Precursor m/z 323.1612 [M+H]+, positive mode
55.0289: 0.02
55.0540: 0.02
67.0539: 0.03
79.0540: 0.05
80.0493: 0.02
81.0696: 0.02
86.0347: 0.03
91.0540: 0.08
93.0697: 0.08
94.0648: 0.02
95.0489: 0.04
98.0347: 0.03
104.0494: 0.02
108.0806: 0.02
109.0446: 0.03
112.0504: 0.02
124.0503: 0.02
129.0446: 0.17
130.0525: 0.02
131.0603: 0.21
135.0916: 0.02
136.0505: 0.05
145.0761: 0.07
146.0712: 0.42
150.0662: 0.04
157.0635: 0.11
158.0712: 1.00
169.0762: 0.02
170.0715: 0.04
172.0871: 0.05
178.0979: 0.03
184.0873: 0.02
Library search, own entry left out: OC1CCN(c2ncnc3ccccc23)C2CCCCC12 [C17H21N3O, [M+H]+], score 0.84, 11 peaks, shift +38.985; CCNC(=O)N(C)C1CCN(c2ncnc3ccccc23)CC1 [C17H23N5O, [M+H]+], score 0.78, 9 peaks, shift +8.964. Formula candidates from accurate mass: C17H26N2S2 (+0.6 ppm), C17H18N6O (-0.9 ppm), C9H22N8O3S (+1.1 ppm), C15H28FO2PS (+2.4 ppm); 18 CHNOPSFCl formulas within 5 ppm. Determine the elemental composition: C17H18N6O. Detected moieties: benzene ring, pyrrolidine, pyrimidine. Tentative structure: O=c1[nH]nc(C2C(C3CC3)CCN2c2ncnc3ccccc23)[nH]1. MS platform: Orbitrap ID-X. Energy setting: 60% (normalized).
